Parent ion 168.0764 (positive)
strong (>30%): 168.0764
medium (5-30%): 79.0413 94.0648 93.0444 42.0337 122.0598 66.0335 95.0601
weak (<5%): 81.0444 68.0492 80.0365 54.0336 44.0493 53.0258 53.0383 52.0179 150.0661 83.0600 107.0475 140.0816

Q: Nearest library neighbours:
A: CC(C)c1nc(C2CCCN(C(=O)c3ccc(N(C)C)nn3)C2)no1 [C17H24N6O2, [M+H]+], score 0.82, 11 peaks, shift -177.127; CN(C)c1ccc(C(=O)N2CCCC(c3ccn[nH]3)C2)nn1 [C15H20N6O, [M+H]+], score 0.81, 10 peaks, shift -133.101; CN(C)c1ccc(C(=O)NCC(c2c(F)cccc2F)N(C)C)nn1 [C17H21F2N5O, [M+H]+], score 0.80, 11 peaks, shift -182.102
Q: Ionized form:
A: [M+H]+
Q: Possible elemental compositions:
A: C7H9N3O2 (-2.1 ppm)
Q: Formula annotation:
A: C7H9N3O2
Q: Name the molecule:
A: 6-(dimethylamino)pyridazine-3-carboxylic acid
Q: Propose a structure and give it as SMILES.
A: CN(C)c1ccc(C(=O)O)nn1
Q: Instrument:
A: Orbitrap ID-X
Q: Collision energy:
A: stepped or merged NCE 20/45/60
